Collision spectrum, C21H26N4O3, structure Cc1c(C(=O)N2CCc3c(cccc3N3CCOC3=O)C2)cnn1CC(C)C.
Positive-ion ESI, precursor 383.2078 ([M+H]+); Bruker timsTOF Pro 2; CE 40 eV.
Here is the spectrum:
109.0404 : 79% C5H5N2O+;
130.0659 : 11% C9H8N+;
158.0977 : 23% C11H12N+;
165.1033 : 100% C9H13N2O+;
202.0874 : 44% C12H12NO2+;
203.0862 : 8%;
219.1137 : 17% C12H15N2O2+;
245.0929 : 6% C13H13N2O3+
CCS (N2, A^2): 193.7
